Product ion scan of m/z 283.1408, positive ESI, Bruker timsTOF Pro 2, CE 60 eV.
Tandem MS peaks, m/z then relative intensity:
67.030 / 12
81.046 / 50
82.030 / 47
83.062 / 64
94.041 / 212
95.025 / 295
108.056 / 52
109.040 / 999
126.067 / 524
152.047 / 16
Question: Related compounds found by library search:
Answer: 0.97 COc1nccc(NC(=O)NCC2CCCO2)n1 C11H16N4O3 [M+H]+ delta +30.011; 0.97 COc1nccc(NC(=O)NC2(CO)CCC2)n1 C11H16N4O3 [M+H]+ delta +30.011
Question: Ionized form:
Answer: [M+H]+
Question: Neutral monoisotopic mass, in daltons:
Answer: 282.1328
Question: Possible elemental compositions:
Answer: C12H24ClFN2S (+0.9 ppm), C12H18N4O4 (+2.5 ppm), C10H23FN4S2 (-4.6 ppm); 21 CHNOPSFCl formulas within 10 ppm
Question: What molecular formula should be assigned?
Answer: C12H18N4O4
Question: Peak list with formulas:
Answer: 126.067 C5H8N3O+, 109.040 C5H5N2O+, 95.025 C4H3N2O+
Question: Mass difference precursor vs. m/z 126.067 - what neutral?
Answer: C7H11NO3
Question: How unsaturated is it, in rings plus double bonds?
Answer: 6
Question: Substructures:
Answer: alcohol; methoxy; urea; pyrimidine
Question: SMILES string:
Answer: COc1nccc(NC(=O)NCC2(O)CCOCC2)n1
